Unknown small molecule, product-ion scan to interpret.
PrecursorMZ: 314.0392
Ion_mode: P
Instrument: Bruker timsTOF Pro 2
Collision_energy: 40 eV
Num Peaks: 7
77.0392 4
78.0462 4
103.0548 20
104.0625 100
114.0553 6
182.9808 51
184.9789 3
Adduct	[M+H]+
Precursor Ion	C13H17BrNO3+
Formula	C13H16BrNO3
Rdbe	6
Smiles	CC(C(=O)O)C(=O)N(C)C(C)c1ccccc1Br
